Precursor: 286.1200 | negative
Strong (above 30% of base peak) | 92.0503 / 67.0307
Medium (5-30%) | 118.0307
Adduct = [M-H]-
Formula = C15H17N3O3
Fragments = 118.0307 C7H4NO-, 92.0503 C6H6N-, 67.0307 C3H3N2-
Groups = carboxylic acid; amide; benzene ring; pyrazole
Smiles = CC(C)(C)n1cc(C(=O)Nc2ccc(C(=O)O)cc2)cn1
Instrument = Bruker timsTOF Pro 2
Collision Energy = 60 eV
Ccs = 182.1
